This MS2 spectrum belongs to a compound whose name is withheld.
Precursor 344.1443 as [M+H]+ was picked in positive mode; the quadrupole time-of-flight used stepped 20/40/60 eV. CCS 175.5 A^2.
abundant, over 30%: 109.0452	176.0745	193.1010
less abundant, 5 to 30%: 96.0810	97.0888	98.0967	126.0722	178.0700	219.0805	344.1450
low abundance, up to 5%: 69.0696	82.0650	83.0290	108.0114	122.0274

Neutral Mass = 343.1366
Precursor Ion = C15H23FN3O3S+
Fragments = 176.0745 C7H14NO2S+, 126.0722 C7H9FN+, 109.0452 C7H6F+
Diagnostic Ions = 109.0452 = fluorobenzyl
Formula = C15H22FN3O3S
Rdbe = 6
Groups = sulfonamide, urea, benzene ring, piperidine, aryl fluoride
Smiles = CS(=O)(=O)N1CCC(CNC(=O)NCc2ccccc2F)CC1
Name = 1-[(2-fluorophenyl)methyl]-3-[(1-methanesulfonylpiperidin-4-yl)methyl]urea
